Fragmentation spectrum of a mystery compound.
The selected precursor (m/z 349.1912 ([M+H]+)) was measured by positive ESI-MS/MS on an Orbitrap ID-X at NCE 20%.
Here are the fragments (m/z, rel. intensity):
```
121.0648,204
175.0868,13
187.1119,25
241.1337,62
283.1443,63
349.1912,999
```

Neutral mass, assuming [M+H]+: 349.1912 - 1.0073 = 348.1839 Da.
Accurate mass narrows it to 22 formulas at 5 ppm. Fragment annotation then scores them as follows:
C22H24N2O2 +0.4 ppm, 100%
C12H22F2N8O2 +1.6 ppm, 96%
C12H25FN8OS -4.8 ppm, 96%
Fragment-based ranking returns C22H24N2O2; error = +0.4 ppm, RDBE = 12.
With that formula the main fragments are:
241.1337 C15H17N2O+, loss of C7H8O
121.0648 C8H9O+, loss of C14H16N2O
Possible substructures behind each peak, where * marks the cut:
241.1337 *CN1C(=O)C2CCCC2=Nc2cc(C)c(C)cc21
121.0648 *Cc1cccc(OC)c1
Solution: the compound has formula C22H24N2O2 and SMILES c1(OC)cccc(CN2C(=O)C3CCCC3=Nc3cc(C)c(C)cc32)c1.
